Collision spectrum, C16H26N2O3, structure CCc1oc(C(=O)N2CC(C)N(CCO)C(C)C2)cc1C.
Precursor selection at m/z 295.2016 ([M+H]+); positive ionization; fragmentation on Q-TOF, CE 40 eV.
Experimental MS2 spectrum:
LARGE (above 30% of base peak): 137.0603
MEDIUM (5-30%): 238.1442 / 234.1495
SMALL (below 5%): 194.1181 / 81.0709
Collision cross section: 175.3
